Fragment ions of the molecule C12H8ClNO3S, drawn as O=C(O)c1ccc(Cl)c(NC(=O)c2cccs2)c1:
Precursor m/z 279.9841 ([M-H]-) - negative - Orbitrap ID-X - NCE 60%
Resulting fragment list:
41.9981(21) <CNO->
56.9803(5)
82.9956(100) <C4H3S->
89.0266(27) <C6H3N->
91.0184(10) <C6H3O->
151.9907(5) <C7H3ClNO->
